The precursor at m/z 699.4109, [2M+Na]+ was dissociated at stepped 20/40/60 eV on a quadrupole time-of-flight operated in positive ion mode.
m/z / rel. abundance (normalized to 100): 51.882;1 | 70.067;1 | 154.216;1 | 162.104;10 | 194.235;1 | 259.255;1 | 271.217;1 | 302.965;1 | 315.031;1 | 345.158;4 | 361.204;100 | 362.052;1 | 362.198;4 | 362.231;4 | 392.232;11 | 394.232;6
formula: C20H26N4O
smiles: CC(c1cnn(C)c1)N(C)C(=O)NC1CC2CCCc3cccc1c32
